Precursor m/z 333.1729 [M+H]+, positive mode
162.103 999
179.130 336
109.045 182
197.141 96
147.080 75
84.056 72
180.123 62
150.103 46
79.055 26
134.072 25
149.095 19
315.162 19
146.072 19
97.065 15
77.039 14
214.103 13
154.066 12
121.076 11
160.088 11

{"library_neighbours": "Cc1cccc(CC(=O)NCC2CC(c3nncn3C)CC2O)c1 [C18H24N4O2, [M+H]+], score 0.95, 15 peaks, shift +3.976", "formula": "C17H21FN4O2", "fragments": "150.103 C8H12N3+; 109.045 C7H6F+; 84.056 C3H6N3+", "smiles": "Cn1cnnc1C1CC(O)C(CNC(=O)Cc2ccc(F)cc2)C1", "instrument": "Bruker timsTOF Pro 2", "collision_energy": "40 eV", "ccs": "179.3"}
